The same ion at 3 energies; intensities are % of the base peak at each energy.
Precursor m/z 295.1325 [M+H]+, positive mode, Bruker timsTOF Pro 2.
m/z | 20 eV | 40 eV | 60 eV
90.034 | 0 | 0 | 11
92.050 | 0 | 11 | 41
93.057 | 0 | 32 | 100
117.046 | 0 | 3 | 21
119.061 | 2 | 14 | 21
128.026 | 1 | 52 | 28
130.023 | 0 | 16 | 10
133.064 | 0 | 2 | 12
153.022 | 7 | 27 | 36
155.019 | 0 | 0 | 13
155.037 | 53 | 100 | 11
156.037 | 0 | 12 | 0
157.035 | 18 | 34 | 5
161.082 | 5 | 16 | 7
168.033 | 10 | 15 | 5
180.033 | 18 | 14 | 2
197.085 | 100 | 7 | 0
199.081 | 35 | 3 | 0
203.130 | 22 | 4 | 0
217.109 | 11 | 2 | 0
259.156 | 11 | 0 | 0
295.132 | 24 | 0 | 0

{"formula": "C14H19ClN4O", "smiles": "CCc1nc(CNc2cccc(Cl)c2NC(C)C)no1"}
